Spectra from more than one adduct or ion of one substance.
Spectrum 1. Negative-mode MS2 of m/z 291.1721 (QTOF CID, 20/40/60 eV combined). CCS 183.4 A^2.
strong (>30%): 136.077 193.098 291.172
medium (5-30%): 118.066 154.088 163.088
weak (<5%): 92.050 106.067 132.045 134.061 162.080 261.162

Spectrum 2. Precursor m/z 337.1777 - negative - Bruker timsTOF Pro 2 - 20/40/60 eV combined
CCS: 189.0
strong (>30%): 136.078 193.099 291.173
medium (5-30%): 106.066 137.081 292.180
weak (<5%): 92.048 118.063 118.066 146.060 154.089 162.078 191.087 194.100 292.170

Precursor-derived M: 292.1794 from 291.1721 as [M-H]-; 292.1795 from 337.1777 as [M+HCOO]-.
Question: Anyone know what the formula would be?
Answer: C16H24N2O3
Question: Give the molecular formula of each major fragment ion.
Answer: from the [M-H]- precursor, 193.098 C10H13N2O2-, 163.088 C9H11N2O-, 154.088 C8H12NO2-, 136.077 C8H10NO-, 118.066 C8H8N-
Question: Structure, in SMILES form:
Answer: c1cc(NC(=O)CNC(=O)CCC(C)C)ccc1CCO
